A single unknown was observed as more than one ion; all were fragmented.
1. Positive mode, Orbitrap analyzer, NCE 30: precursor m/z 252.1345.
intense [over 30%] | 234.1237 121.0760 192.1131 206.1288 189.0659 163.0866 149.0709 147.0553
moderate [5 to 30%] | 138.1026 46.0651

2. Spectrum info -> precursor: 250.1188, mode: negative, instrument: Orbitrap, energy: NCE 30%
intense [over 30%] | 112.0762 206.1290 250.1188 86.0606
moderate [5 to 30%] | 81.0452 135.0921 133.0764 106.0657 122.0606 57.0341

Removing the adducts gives 251.1272 from 252.1345 as [M+H]+, 251.1261 from 250.1188 as [M-H]-.
Q: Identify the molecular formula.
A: C12H17N3O3
Q: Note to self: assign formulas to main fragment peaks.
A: from the [M-H]- precursor, 206.1290 C11H16N3O-, 135.0921 C8H11N2-, 112.0762 C6H10NO-, 86.0606 C4H8NO-, 81.0452 C4H5N2-
Q: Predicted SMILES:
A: CCN1C(=O)CCC(C(=O)O)C1c1cnn(C)c1
